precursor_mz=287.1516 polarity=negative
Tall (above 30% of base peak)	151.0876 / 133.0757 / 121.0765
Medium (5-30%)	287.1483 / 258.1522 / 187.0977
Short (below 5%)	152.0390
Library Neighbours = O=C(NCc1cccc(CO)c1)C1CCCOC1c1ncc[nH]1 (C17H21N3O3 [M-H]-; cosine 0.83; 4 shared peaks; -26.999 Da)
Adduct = [M-H]-
Neutral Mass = 288.1586
Candidate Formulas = C15H20N4O2 (+0.9 ppm), C12H24ClF3N2 (+3.0 ppm), C8H17FN10O (+6.2 ppm), C9H22F2N4O4 (-7.1 ppm); 15 CHNOPSFCl formulas within 10 ppm
Formula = C15H20N4O2
Fragments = 187.0977 C10H11N4-, 151.0876 C8H11N2O-, 133.0757 C8H9N2-, 121.0765 C7H9N2-
Rdbe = 8
Name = (2R,3R)-N-[(1-methyl-1H-pyrrol-2-yl)methyl]-2-(1H-pyrazol-5-yl)oxane-3-carboxamide
Smiles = c1(CNC(=O)C2CCCOC2c2ccn[nH]2)cccn1C
Instrument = Bruker timsTOF Pro 2
Collision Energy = 20/40/60 eV combined
Ccs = 178.1
